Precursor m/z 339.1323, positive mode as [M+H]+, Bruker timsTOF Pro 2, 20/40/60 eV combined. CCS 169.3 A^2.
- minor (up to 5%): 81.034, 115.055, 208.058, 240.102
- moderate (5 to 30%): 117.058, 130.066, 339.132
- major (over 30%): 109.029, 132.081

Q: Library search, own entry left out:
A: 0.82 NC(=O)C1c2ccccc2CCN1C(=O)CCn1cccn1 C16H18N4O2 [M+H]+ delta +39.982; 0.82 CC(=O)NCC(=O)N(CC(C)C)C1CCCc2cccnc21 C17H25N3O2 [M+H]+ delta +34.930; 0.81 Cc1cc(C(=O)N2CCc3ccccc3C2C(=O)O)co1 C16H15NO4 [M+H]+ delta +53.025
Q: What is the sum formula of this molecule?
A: C17H17F3N2O2
Q: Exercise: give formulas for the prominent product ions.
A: 132.081 C9H10N+; 117.058 C8H7N+; 109.029 C6H5O2+
Q: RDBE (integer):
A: 9
Q: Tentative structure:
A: Cc1cc(C(=O)N(CC(F)(F)F)C2CCCc3cccnc32)co1
